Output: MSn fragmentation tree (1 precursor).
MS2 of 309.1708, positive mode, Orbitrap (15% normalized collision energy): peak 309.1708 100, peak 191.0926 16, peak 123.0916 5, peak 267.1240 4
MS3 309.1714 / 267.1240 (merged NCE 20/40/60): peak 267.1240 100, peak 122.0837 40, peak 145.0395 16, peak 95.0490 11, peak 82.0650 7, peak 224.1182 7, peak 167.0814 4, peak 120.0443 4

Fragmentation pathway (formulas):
C18H21N4O+, minus C3H6 gives C15H15N4O+
1. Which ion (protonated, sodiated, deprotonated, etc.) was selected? [M+H]+
2. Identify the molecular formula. C18H20N4O
3. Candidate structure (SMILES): CC(Cc1noc(-c2cnc3n2CCCC3)n1)c1ccccc1
